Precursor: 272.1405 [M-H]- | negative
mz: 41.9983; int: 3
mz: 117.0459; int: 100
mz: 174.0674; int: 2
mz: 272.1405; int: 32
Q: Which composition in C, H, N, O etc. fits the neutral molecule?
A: C15H19N3O2
Q: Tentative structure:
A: C1CCCC1C(O)CNC(=O)c1cc2cccnc2[nH]1
Q: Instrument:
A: Orbitrap ID-X, MSn scans merged into one pseudo-MS2
Q: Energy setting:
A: NCE 20/40/45/60 merged
